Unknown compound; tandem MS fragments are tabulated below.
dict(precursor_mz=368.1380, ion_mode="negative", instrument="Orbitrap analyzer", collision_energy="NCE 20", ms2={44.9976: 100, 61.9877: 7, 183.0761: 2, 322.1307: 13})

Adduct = [M+HCOO]-
Neutral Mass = 323.1394
Precursor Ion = C15H19FN5O5-
Fragments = 322.1307 C14H17FN5O3-
Neutral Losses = CH2O2 (formic acid from the adduct) to 322.1307
Formula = C14H18FN5O3
Smiles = C1CN(c2ncc(F)cn2)C(=O)CN1C(=O)NC1CCOCC1
